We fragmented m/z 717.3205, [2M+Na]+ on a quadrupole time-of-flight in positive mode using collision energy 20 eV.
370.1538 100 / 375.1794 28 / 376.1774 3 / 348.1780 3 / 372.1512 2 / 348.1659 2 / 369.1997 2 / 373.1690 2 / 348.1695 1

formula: C18H22FN3O3
